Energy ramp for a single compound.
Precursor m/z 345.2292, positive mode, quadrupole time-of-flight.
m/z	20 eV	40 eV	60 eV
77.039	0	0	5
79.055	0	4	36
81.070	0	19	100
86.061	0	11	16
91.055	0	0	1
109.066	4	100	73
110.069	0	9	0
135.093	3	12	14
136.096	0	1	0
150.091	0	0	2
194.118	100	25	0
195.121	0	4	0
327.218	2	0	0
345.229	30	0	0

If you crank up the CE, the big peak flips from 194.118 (C11H16NO2+) to 81.070 (C6H9+).
1. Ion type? [M+H]+
2. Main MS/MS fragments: 194.118 C11H16NO2+; 135.093 C8H11N2+; 109.066 C7H9O+; 86.061 C4H8NO+; 81.070 C6H9+; 79.055 C6H7+
3. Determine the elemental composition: C19H28N4O2
4. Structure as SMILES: Cn1nc(CNC(=O)C2CCCCC2N2CCCC2=O)cc1C1CC1
